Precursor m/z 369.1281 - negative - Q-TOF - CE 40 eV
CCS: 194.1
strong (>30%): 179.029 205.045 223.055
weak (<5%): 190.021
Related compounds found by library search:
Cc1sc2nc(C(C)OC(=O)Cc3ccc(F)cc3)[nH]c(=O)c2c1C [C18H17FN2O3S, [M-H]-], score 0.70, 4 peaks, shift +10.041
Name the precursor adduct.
[M-H]-
Neutral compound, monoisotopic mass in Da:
370.1351
Formulas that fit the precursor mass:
C20H22N2O3S (+0.7 ppm), C13H28ClN4O2PS (-1.4 ppm), C15H17F3N6O2 (-3.1 ppm), C14H24F2N2O5S (-5.5 ppm); 102 CHNOPSFCl formulas within 10 ppm
So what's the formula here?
C20H22N2O3S
Q: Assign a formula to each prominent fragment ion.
223.055 C10H11N2O2S-, 205.045 C10H9N2OS-, 179.029 C8H7N2OS-
Assigned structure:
CC(OC(=O)C(CC)c1ccccc1)c1nc2sc(C)c(C)c2c(=O)[nH]1
